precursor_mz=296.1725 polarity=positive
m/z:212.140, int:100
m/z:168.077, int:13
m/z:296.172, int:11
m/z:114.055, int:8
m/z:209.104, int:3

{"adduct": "[M+H]+", "candidate_formulas": "C13H21N5O3 (+2.7 ppm), C11H26N3O4P (-2.9 ppm), C8H22ClN9O (+5.6 ppm), C13H21F4N3 (-6.6 ppm), C8H19F2N9O (-9.6 ppm); 13 CHNOPSFCl formulas within 10 ppm", "formula": "C13H21N5O3", "precursor_ion": "C13H22N5O3+", "fragments": "212.140 C10H18N3O2+, 168.077 C7H10N3O2+, 114.055 C5H8NO2+", "groups": "tertiary amine; urea; piperazine; morpholine", "name": "4-{4-[(3-methyl-1,2,4-oxadiazol-5-yl)methyl]piperazine-1-carbonyl}morpholine", "smiles": "Cc1noc(CN2CCN(C(=O)N3CCOCC3)CC2)n1", "instrument": "Bruker timsTOF Pro 2", "collision_energy": "20 eV", "ccs": "169.4"}
